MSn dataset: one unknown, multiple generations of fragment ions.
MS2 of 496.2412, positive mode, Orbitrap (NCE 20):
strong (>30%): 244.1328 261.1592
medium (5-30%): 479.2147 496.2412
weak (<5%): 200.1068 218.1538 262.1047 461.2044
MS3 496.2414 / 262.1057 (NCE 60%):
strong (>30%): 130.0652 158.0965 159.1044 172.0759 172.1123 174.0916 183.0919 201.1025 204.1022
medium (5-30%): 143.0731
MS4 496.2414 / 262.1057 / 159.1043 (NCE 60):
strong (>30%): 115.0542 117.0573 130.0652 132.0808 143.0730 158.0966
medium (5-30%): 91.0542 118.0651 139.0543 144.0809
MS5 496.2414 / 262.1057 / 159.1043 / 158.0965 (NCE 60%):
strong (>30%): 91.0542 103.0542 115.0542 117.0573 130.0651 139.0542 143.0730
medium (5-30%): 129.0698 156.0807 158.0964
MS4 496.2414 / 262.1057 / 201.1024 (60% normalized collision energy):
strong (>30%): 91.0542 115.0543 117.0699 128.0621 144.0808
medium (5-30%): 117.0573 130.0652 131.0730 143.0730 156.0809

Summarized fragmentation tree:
C25H33F3N3O4+, minus C13H18N2O2 gives C12H15F3NO2+, minus CH2F3O2 gives C11H13N+, minus H gives C11H12N+
{"adduct": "[M+H]+", "formula": "C25H32F3N3O4", "class": "Organoheterocyclic compounds > Indoles and derivatives > Indolecarboxylic acids and derivatives", "smiles": "CC(Cc1cc2c(c(C(N)=O)c1)N(CCCO)CC2)NCCOc1ccccc1OCC(F)(F)F", "name": "Silodosin"}
